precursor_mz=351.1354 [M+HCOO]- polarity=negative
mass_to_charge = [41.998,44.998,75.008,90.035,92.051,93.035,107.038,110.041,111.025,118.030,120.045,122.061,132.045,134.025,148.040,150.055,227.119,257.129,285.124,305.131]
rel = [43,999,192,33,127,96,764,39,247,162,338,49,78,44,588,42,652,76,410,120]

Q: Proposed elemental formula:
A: C16H19FN2O3
Q: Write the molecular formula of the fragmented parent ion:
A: C17H20FN2O5-
Q: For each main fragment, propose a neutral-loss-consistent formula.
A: 227.119 C14H15N2O-; 148.040 C8H6NO2-; 107.038 C6H5NO-
Q: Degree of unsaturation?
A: 8
Q: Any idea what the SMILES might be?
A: Cn1cccc1C(O)CCNC(=O)COc1ccccc1F
Q: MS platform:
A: Orbitrap ID-X, MSn scans merged into one pseudo-MS2
Q: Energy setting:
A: merged NCE 15/20/40/60
